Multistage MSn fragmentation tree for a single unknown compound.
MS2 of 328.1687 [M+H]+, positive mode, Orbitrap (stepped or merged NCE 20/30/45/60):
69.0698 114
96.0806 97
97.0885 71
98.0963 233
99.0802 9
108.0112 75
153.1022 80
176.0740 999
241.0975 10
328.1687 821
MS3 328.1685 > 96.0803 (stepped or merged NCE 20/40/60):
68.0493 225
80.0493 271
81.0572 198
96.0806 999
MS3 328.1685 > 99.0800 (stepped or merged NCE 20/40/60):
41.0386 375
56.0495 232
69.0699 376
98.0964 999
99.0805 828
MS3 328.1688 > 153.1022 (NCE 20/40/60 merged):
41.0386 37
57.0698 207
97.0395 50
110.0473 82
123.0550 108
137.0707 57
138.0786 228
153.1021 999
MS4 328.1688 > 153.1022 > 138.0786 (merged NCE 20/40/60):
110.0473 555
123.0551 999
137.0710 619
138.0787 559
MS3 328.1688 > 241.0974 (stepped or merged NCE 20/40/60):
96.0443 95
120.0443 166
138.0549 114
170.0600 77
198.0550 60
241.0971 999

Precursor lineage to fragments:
C15H26N3O3S+ -(C9H16N2O3S)-> C6H10N+
C15H26N3O3S+ -(C7H13NO2S)-> C8H13N2O+ -(CH3)-> C7H10N2O+
Formula	C15H25N3O3S
Smiles	CC(C)(C)c1ccc(=O)n(CC2CCN(S(C)(=O)=O)CC2)n1
